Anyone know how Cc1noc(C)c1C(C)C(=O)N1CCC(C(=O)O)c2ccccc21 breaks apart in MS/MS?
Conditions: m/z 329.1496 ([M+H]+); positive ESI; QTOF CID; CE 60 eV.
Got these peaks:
82.066|100
132.081|27
130.066|25
117.058|16
124.076|16
110.060|12
115.055|10
67.042|8
77.039|6
103.055|5
